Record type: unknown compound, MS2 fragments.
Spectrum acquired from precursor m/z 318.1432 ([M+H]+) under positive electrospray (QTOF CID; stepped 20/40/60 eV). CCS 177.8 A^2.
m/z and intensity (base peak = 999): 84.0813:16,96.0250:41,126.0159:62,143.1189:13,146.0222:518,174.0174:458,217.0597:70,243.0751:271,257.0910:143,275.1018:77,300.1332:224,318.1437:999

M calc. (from [M+H]+): 318.1432 - 1.0073 = 317.1359 Da
For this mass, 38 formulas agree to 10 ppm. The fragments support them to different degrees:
C9H16FN9O3 -0.3 ppm, 100%
C11H19F4N3O3 -1.0 ppm, 98%
C10H20N7O3P -1.9 ppm, 98%
C14H18F3N3O2 +2.6 ppm, 100%
C12H15N9O2 +3.3 ppm, 98%
C14H18F3N3O2 and C9H16FN9O3 tie on the fragments. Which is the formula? C14H18F3N3O2 (+2.6 ppm, RDBE 6).
Explaining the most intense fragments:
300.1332 C14H17F3N3O+, loss of water (H2O)
257.0910 C12H12F3N2O+, loss of C2H7NO
243.0751 C11H10F3N2O+, loss of C3H9NO
174.0174 C7H3F3NO+, loss of C7H16N2O
146.0222 C6H3F3N+, loss of C8H16N2O2
Structural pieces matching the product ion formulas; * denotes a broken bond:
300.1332 *C(C)CN1CCN(C(=O)c2ccc(C(F)(F)F)nc2)CC1
243.0751 *CCN(CC*)C(=O)c1ccc(C(F)(F)F)nc1
174.0174 *C(=O)c1ccc(C(F)(F)F)nc1
146.0222 *c1ccc(C(F)(F)F)nc1
All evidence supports C14H18F3N3O2 with the connectivity CC(O)CN1CCN(C(=O)c2ccc(C(F)(F)F)nc2)CC1.
